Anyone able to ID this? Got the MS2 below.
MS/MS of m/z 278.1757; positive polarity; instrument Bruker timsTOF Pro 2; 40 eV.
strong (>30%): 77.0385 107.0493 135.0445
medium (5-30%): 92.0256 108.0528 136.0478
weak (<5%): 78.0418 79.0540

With [M+H]+ as the ion type, we get M = 278.1757 - 1.0073 = 277.1684.
9 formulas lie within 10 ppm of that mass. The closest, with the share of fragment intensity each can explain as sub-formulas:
C16H23NO3 +2.3 ppm, 92%
C11H24ClN5O +5.4 ppm, 47%
C14H20FN5 -6.7 ppm, 51%
Alternative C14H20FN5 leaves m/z 135.0445 unexplained; C16H23NO3 annotates it as C8H7O2+.
C16H23NO3 was retained as the molecular formula: +2.3 ppm, RDBE 6, best fragment agreement.
What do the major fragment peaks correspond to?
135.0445 C8H7O2+, loss of C8H17NO; methylenedioxybenzyl or methoxybenzoyl
107.0493 C7H7O+, loss of C9H17NO2
92.0256 C6H4O+, loss of C10H20NO2
79.0540 C6H7+, loss of C10H17NO3
77.0385 C6H5+, loss of C10H19NO3; phenyl
Compound: COc1cccc(C(=O)N2CCCOC(C(C)C)C2)c1; Formula: C16H23NO3
